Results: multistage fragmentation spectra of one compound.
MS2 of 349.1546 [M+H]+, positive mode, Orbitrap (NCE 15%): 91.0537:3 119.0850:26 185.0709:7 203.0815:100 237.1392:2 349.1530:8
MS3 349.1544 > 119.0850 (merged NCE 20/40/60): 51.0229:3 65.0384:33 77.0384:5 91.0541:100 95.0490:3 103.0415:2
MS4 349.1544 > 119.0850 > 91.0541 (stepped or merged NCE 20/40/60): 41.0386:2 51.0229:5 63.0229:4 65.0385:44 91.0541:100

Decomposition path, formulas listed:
C21H21N2O3+ -(C12H10N2O3)-> C9H11+ -(C2H4)-> C7H7+
- Composition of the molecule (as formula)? C21H20N2O3
- Inferred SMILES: C(=O)(Nc1ccccc1NC(=O)c1ccco1)C(CC)c1ccccc1
